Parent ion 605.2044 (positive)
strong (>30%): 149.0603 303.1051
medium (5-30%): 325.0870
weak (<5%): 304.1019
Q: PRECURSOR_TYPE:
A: [2M+H]+
Q: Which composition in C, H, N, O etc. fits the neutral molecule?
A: C17H18O3S
Q: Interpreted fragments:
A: 303.1051 C17H19O3S+; 149.0603 C9H9O2+
Q: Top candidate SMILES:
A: Cc1ccccc1CS(=O)Cc1cccc2c1OCCO2
Q: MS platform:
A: Bruker timsTOF Pro 2
Q: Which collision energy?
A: stepped 20/40/60 eV
Q: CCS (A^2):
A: 236.2
